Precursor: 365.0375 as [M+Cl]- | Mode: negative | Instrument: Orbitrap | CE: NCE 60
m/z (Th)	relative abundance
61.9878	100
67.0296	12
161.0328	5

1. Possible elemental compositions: C16H20ClFS2 (+0.6 ppm), C11H17F3N2O2S2 (-0.8 ppm), C16H12ClFN4O (-0.8 ppm), C21H11FO3 (-3.4 ppm); 46 CHNOPSFCl formulas within 5 ppm
2. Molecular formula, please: C16H12ClFN4O
3. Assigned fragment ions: 67.0296 C3H3N2-
4. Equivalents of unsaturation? 12
5. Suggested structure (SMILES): O=C(NCc1ccc(F)c(Cl)c1)c1ccc(-n2cccn2)nc1
